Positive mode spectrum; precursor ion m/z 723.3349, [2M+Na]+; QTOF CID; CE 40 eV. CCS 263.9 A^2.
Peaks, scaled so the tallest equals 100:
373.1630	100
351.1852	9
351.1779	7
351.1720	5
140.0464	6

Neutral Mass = 350.1743
Precursor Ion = C40H44N8NaO4+
Formula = C20H22N4O2
Rdbe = 12
Groups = amide, benzene ring, pyridine
Smiles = Cc1ccccc1C(=O)NC(CC(C)C)c1nc(-c2ccncc2)no1
Name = 2-methyl-N-{3-methyl-1-[3-(pyridin-4-yl)-1,2,4-oxadiazol-5-yl]butyl}benzamide
